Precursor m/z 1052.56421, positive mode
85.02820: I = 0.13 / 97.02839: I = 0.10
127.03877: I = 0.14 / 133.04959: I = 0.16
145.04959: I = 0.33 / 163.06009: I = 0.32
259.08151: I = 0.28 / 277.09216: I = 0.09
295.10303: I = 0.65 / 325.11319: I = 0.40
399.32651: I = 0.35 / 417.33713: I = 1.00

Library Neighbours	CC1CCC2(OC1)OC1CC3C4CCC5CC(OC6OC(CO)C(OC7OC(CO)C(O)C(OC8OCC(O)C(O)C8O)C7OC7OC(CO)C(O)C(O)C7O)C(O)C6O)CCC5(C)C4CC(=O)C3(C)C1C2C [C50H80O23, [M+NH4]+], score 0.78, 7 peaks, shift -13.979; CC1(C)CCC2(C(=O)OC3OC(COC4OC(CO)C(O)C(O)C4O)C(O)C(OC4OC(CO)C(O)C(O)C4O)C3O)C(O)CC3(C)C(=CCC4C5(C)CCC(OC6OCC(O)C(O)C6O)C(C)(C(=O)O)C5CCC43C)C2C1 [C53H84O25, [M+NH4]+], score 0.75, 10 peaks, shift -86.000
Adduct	[M+NH4]+
Formula	C50H82O22
Fragments	417.33713 C27H45O3+, 399.32651 C27H43O2+, 163.06009 C6H11O5+, 145.04959 C6H9O4+, 133.04959 C5H9O4+
Np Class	Terpenoids > Steroids > Spirostane steroids
Groups	alcohol; glycoside; steroid-type tetracycle
Smiles	CC1CCC2(OC1)OC1CC3C4CCC5CC(OC6OC(CO)C(OC7OC(COC8OCC(O)C(O)C8O)C(OC8OC(CO)C(O)C(O)C8O)C(O)C7O)C(O)C6O)CCC5(C)C4CCC3(C)C1C2C
Reported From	Asparagus filicinus
Instrument	Orbitrap ID-X
Collision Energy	NCE 20
